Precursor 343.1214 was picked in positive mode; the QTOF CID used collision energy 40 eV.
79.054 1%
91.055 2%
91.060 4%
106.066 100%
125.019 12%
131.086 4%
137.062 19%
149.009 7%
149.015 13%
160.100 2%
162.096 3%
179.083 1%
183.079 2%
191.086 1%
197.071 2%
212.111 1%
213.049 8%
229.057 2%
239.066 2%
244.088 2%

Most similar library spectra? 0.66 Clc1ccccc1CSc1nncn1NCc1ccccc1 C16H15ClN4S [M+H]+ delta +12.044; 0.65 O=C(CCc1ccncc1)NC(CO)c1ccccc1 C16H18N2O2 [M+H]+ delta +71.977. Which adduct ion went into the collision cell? [M+H-CH3OH]+. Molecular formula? C20H23ClN2O3. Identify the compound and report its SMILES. CCC(=O)NC(C(=O)NCC(OC)c1ccc(Cl)cc1)c1ccccc1.
